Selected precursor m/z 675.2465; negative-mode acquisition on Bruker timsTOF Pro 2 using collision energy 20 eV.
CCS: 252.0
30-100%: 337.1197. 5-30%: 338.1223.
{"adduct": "[2M-H]-", "formula": "C19H18N2O4", "fragments": "337.1197 C19H17N2O4-"}
